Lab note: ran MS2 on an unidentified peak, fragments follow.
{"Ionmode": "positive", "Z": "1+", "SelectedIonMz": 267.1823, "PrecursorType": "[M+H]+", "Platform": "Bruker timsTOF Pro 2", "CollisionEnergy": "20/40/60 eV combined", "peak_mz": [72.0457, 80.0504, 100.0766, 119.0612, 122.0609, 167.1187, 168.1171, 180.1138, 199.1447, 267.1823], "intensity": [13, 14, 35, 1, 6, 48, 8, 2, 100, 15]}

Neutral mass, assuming [M+H]+: 267.1823 - 1.0073 = 266.1750 Da.
Candidate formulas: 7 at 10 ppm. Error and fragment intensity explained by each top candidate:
C13H22N4O2 +2.8 ppm, 100%
C11H27N2O3P -3.4 ppm, 26%
C10H26N4O2S -9.9 ppm, 25%
Chosen: C13H22N4O2. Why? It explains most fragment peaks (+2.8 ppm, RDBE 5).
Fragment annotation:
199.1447 C10H19N2O2+, loss of C3H4N2
167.1187 C9H15N2O+, loss of C4H8N2O
122.0609 C7H8NO+, loss of C6H15N3O
100.0766 C5H10NO+, loss of C8H13N3O
80.0504 C5H6N+, loss of C8H17N3O2
72.0457 C3H6NO+, loss of C10H17N3O
Substructures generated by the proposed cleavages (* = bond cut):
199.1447 *C1CC(OC)CN1CCC(=O)N(C)C
167.1187 *C1CC(*)N(CCC(=O)N(C)C)C1
100.0766 *CCC(=O)N(C)C
72.0457 *C(=O)N(C)C
Output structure COC1CC(c2ncc[nH]2)N(CCC(=O)N(C)C)C1, formula C13H22N4O2.
Stereochemistry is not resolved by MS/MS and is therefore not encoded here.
